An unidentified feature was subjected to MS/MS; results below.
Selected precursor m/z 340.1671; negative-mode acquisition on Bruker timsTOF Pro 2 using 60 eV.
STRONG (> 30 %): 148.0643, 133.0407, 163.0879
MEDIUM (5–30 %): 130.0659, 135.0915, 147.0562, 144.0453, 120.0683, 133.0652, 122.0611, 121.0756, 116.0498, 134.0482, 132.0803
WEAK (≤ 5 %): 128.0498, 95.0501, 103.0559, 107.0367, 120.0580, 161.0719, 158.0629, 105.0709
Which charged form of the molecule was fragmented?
[M-H]-
Neutral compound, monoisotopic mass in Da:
341.1739
Give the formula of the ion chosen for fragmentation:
C19H22N3O3-
Peak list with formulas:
163.0879 C9H11N2O-; 148.0643 C8H8N2O-; 147.0562 C8H7N2O-; 135.0915 C8H11N2-; 130.0659 C9H8N-
Interpret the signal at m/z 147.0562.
C8H7N2O-
The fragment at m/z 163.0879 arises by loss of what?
C10H11NO2
Empirical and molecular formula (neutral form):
C19H23N3O3
Unsaturation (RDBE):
10
functional_groups:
carboxylic acid, amide, benzene ring, pyrazole
What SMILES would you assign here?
c1ccc(C(=O)O)c2c1CN(C(=O)C(C)c1c(C)nn(C)c1C)CC2
